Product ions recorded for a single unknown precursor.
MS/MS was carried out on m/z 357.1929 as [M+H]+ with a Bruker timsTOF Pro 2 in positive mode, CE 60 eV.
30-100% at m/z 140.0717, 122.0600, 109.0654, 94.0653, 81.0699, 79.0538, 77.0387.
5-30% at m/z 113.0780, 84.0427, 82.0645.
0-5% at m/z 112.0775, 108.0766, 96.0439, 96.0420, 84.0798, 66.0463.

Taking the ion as [M+H]+, the neutral mass is 357.1929 - 1.0073 = 356.1856 Da.
50 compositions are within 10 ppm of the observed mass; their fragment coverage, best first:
C12H24N10OS +0.3 ppm, 98%
C16H25FN4O4 -1.0 ppm, 98%
C19H24N4O3 +2.2 ppm, 98%
Equal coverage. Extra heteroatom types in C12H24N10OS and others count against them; C19H24N4O3 stands (+2.2 ppm, RDBE 10).
Fragment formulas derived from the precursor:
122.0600 C7H8NO+, loss of C12H17N3O2
109.0654 C7H9O+, loss of C12H16N4O2
94.0653 C6H8N+, loss of C13H17N3O3
81.0699 C6H9+, loss of C13H16N4O3
79.0538 C6H7+, loss of C13H18N4O3
Structural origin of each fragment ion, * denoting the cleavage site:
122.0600 *N(*)C(=O)C1=C(C)CCC1
109.0654 *C(=O)C1=C(C)CCC1
81.0699 *C1=C(C)CCC1
79.0538 *C1=C(C)CCC1
What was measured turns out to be CC1=C(C(=O)N2CC(N3CC(c4nc(C5CC5)no4)CC3=O)C2)CCC1, i.e. C19H24N4O3.
Note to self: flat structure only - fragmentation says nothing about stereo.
